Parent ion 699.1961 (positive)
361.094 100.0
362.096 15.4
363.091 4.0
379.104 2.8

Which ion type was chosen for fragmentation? [2M+Na]+
Which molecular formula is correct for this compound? C16H19ClN2O4
Instrument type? Bruker timsTOF Pro 2
Collision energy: stepped 20/40/60 eV
CCS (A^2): 243.3
